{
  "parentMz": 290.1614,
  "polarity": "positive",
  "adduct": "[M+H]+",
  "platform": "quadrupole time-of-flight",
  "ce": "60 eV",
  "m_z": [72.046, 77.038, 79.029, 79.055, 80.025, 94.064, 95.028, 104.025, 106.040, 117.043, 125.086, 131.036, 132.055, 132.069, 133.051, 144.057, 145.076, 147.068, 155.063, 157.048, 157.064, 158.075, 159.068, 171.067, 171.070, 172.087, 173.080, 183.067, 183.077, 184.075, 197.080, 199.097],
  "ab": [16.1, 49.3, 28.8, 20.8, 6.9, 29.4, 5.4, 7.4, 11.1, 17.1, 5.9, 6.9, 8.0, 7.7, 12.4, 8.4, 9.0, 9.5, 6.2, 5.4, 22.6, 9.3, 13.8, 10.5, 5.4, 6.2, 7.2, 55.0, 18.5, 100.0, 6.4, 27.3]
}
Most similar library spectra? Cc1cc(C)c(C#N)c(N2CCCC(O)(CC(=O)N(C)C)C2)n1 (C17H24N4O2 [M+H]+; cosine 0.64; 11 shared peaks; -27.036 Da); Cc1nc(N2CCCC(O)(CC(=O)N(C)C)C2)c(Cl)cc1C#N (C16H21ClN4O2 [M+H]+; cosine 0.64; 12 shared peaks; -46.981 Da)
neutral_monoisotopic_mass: 289.1539
Formula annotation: C14H19N5O2
Structure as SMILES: CN(C)C(=O)CC1(O)CCCN(c2nccnc2C#N)C1
